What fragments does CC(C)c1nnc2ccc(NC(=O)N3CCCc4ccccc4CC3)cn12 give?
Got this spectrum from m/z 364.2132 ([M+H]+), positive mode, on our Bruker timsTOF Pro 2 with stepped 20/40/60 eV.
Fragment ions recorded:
> m/z=79.0293, I=3, annotation=C4H3N2+
> m/z=106.0403, I=17
> m/z=107.0243, I=14
> m/z=134.0352, I=41
> m/z=162.1281, I=5, annotation=C11H16N+
> m/z=203.0932, I=100, annotation=C10H11N4O+
> m/z=364.2137, I=58, annotation=C21H26N5O+
Collision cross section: 190.2
